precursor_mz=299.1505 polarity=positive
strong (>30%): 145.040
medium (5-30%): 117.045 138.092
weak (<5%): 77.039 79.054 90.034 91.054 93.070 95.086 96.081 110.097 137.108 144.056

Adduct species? [M+H]+
Monoisotopic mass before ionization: 298.1430
Anyone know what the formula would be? C16H18N4O2
Proposed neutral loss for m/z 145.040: C8H14N2O
What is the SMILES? c1cnc2[nH]c(C(=O)NC3CCC(=O)NC3C3CC3)cc2c1
Which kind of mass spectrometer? Bruker timsTOF Pro 2
Energy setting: 40 eV
CCS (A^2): 179.9
